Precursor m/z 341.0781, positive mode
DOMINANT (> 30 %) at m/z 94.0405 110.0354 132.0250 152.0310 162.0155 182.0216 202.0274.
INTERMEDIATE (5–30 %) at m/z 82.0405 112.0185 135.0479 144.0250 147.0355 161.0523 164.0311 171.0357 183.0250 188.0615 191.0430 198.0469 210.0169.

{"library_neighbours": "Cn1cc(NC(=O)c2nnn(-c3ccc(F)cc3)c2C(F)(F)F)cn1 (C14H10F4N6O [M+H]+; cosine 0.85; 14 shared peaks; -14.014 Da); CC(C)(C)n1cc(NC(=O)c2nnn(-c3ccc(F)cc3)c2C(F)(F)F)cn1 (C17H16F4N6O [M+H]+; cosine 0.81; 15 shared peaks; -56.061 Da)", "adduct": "[M+H]+", "formula": "C13H8F4N6O", "smiles": "C(=O)(Nc1cn[nH]c1)c1nnn(-c2cccc(F)c2)c1C(F)(F)F", "instrument": "Bruker timsTOF Pro 2", "collision_energy": "60 eV", "ccs": "183.4"}
